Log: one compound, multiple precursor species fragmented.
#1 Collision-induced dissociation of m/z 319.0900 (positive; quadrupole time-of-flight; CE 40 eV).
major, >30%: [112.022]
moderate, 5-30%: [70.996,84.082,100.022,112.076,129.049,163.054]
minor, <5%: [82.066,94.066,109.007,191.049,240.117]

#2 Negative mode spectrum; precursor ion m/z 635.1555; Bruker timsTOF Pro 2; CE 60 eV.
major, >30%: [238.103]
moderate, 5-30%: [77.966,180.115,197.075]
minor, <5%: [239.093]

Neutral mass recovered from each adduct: 318.0827 from 319.0900 as [M+H]+, 318.0814 from 635.1555 as [2M-H]-.
Question: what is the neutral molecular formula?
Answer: C11H18N4O3S2
Question: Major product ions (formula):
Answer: from the [2M-H]- precursor, 238.103 C11H16N3OS-; 77.966 NO2S-
Question: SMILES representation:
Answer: Cc1ncc(CNC(=O)C2CCN(S(N)(=O)=O)CC2)s1
Question: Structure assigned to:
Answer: N-[(2-methyl-1,3-thiazol-5-yl)methyl]-1-sulfamoylpiperidine-4-carboxamide
